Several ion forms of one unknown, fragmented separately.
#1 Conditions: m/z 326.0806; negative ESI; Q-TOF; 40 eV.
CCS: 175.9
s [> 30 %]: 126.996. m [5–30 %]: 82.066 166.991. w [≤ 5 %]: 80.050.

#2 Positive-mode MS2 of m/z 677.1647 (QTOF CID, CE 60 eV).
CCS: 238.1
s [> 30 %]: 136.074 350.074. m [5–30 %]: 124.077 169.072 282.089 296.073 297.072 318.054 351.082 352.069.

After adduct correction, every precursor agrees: 327.0879 from 326.0806 as [M-H]-; 327.0877 from 677.1647 as [2M+Na]+.
1. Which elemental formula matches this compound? C15H18ClNO5
2. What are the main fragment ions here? from the [2M+Na]+ precursor, 282.089 C14H17ClNO3+, 136.074 C6H11NNaO+, 124.077 C7H10NO+
3. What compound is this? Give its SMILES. COCC1(C(=O)O)CCCN1C(=O)COc1cccc(Cl)c1
